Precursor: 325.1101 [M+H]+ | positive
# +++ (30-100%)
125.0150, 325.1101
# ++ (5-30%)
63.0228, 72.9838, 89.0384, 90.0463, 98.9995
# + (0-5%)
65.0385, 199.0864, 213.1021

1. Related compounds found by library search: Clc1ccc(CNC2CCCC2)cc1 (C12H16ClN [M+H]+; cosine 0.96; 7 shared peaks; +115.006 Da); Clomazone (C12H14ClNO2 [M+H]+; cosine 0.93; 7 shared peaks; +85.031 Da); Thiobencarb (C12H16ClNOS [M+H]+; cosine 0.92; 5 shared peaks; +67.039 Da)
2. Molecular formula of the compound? C19H17ClN2O
3. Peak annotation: 213.1021 C13H13N2O+; 125.0150 C7H6Cl+; 90.0463 C7H6+; 89.0384 C7H5+
4. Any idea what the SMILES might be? Cc1ccc(-c2ccc(=O)n(Cc3ccccc3Cl)n2)c(C)c1
5. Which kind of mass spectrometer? Orbitrap ID-X, MSn scans merged into one pseudo-MS2
6. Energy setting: stepped or merged NCE 20/30/40/60
